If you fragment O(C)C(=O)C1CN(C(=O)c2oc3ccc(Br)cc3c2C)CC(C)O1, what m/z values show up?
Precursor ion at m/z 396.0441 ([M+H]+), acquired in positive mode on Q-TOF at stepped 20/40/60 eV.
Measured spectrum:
102.047|20
114.047|2
130.049|4
158.082|7
180.965|16
192.965|2
208.960|4
236.955|100
336.023|9
338.005|4
338.990|2
396.045|23
Collision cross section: 183.6
